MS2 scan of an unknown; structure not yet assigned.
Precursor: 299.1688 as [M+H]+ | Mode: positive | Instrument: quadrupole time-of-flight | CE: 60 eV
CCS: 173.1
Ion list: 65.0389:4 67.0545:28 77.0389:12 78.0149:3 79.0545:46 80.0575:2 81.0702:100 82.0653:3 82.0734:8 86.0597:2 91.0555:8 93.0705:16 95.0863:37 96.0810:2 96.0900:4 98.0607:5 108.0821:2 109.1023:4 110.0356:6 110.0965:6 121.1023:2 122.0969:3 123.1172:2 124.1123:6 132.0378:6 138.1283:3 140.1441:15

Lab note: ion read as [M+H]+, so M = 299.1688 - 1.0073 = 298.1615 Da.
Accurate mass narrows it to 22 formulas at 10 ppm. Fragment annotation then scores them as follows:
C9H18N10O2 +0.3 ppm, 93%
C14H20F2N4O +3.4 ppm, 96%
C13H22N4O4 -8.7 ppm, 93%
The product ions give C14H20F2N4O and C9H18N10O2 the same support; formula: C14H20F2N4O (+3.4 ppm, RDBE 6).
MS2 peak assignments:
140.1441 C9H18N+, loss of C5H3F2N3O
124.1123 C8H14N+, loss of C6H7F2N3O
110.0965 C7H12N+, loss of C7H9F2N3O
110.0356 C4H4N3O+, loss of C10H17F2N
95.0863 C7H11+, loss of C7H10F2N4O
81.0702 C6H9+, loss of C8H12F2N4O
79.0545 C6H7+, loss of C8H14F2N4O
77.0389 C6H5+, loss of C8H16F2N4O
67.0545 C5H7+, loss of C9H14F2N4O
Structural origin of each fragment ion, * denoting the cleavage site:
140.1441 *N1CCC2(CCCC2)CC1
110.0356 *C(=O)Nc1cnn(*)c1
67.0545 *C1(*)CCCC1
The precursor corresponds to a C14H20F2N4O species with structure O=C(Nc1cnn(C(F)F)c1)N1CCC2(CCCC2)CC1.
